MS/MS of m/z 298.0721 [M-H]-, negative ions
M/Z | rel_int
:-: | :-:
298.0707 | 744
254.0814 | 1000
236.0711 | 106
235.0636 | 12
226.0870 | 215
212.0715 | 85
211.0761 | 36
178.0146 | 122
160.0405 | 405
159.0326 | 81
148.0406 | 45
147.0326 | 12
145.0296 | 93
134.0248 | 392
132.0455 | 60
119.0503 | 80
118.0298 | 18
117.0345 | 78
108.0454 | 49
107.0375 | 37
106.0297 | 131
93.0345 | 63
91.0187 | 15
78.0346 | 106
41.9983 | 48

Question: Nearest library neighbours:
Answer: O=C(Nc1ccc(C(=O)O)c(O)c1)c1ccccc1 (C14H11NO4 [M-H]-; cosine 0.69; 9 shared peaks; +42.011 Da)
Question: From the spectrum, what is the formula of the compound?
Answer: C16H13NO5
Question: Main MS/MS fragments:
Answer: 254.0814 C15H12NO3-, 160.0405 C9H6NO2-, 134.0248 C7H4NO2-
Question: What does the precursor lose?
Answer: CO2 (carbon dioxide) to 254.0814
Question: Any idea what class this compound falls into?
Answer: Phenylpropanoids and polyketides > Cinnamic acids and derivatives > Hydroxycinnamic acids and derivatives
Question: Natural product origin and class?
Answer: Alkaloids > Anthranilic acid alkaloids > Anthranillic acid derivatives
Question: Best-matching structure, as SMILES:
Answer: c1cc(O)cc(C(=O)O)c1NC(=O)C=Cc1ccc(O)cc1
Question: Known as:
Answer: Avenanthramide A
Question: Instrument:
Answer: Orbitrap ID-X
Question: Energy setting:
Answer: merged NCE 20/30/60
